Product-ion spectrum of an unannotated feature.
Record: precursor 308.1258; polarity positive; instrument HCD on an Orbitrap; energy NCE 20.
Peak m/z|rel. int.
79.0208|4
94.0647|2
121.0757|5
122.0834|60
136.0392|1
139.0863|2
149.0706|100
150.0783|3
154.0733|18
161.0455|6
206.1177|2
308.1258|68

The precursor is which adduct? [M+H]+. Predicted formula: C15H13N7O. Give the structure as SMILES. CN(C)c1cc(-c2nc(-c3cnc4cnccn34)no2)ccn1.
